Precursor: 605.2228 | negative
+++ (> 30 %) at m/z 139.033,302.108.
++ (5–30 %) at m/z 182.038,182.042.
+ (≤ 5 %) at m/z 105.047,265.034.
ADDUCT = [2M-H]-
NEUTRAL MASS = 303.1154
FORMULA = C14H17N5OS
FRAGMENTS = 302.108 C14H16N5OS-, 139.033 C6H7N2S-
RDBE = 9
GROUPS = urea; thiazole; pyrimidine
SMILES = Cc1cnc(CCNC(=O)Nc2nc3c(s2)CCC3)nc1
INSTRUMENT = Bruker timsTOF Pro 2
COLLISION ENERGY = 40 eV
CCS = 224.0
